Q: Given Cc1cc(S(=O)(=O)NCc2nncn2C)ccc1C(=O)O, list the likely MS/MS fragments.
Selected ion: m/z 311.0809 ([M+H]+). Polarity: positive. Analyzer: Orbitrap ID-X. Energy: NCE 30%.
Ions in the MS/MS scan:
96.0556 1.00 = C4H6N3+; 146.0600 0.72; 229.1086 0.59; 311.0811 0.27 = C12H15N4O4S+; 111.0665 0.25 = C4H7N4+; 84.0556 0.24 = C3H6N3+; 199.0060 0.17 = C8H7O4S+; 153.0546 0.16; 282.0547 0.14; 163.0502 0.13; 293.0706 0.13 = C12H13N4O3S+; 135.0441 0.11 = C8H7O2+; 109.0648 0.05 = C7H9O+; 159.0335 0.03 = C4H7N4OS+; 183.0113 0.03 = C8H7O3S+; 69.0447 0.03
